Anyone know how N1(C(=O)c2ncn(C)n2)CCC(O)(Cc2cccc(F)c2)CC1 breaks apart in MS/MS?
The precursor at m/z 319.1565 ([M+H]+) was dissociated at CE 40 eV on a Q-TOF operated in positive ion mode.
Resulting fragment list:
strong (>30%): 110.0355
medium (5-30%): 109.0452 139.0619 147.0609
weak (<5%): 127.0604 133.0452 160.0687 175.0925
CCS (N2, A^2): 175.2
